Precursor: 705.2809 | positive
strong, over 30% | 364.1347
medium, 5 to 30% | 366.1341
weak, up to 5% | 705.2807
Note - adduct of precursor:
[2M+Na]+
Which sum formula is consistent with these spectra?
C20H23NO2S
Give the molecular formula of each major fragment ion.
364.1347 C20H23NNaO2S+
MS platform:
Bruker timsTOF Pro 2
Energy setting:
20 eV
Collision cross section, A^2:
264.5
